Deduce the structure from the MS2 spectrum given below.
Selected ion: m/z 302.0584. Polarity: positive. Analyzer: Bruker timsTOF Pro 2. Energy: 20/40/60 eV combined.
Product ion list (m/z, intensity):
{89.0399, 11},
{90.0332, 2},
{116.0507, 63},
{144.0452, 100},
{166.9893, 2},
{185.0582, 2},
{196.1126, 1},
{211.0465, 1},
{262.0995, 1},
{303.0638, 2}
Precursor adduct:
[M+H]+
Anyone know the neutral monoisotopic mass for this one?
301.0521
Ion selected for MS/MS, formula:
C14H12N3O3S+
Calculated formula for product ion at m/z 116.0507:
C8H6N+
The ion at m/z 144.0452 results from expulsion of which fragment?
C5H6N2O2S
Neutral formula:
C14H11N3O3S
Degrees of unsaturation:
11
Identify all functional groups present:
carboxylic acid, amide, pyridine, thiazole
Which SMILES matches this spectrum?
C(=O)(O)c1csc(CNC(=O)c2cc3ccccn3c2)n1
